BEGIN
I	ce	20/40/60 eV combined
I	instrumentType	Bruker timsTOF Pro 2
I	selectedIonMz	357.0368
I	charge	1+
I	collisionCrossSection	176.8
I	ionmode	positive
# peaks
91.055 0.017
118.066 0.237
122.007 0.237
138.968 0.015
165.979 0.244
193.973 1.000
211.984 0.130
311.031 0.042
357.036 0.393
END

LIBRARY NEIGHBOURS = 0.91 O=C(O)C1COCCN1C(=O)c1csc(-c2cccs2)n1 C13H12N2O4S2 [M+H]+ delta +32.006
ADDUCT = [M+H]+
NEUTRAL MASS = 356.0289
CANDIDATE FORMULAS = C17H12N2O3S2 (+1.7 ppm), C8H9F5N2O8 (+4.5 ppm), C7H13ClF3N4O5P (+8.7 ppm); 164 CHNOPSFCl formulas within 10 ppm
FORMULA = C17H12N2O3S2
FRAGMENTS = 311.031 C16H11N2OS2+, 193.973 C8H4NOS2+, 165.979 C7H4NS2+, 118.066 C8H8N+
SMILES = O=C(O)C1CN(C(=O)c2csc(-c3ccsc3)n2)c2ccccc21
